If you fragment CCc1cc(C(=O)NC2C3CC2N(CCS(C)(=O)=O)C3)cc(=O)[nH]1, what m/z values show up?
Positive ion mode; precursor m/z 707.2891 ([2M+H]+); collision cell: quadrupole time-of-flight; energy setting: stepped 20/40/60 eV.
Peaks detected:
150.0565:7 188.0743:9 205.0972:4 354.1483:100
CCS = 260.6
